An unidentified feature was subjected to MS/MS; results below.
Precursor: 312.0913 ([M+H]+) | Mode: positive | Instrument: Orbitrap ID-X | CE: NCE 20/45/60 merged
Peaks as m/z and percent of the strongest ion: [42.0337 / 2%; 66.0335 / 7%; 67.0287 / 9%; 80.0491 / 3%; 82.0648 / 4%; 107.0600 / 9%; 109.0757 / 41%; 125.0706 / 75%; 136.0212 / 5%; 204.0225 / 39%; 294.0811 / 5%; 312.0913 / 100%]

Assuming [M+H]+, subtracting the adduct gives 312.0913 - 1.0073 = 311.0840 Da for the neutral.
Accurate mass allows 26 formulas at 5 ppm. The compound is C15H13N5OS (-0.2 ppm, 12 rings plus double bonds).
Interpretation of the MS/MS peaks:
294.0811 C15H12N5S+, loss of water (H2O)
204.0225 C9H6N3OS+, loss of C6H8N2
109.0757 C6H9N2+, loss of C9H5N3OS
107.0600 C6H7N2+, loss of C9H7N3OS
Spectrum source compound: Cc1cc(C)nc(C(=O)Nc2nc(-c3ccccn3)cs2)n1, C15H13N5OS.
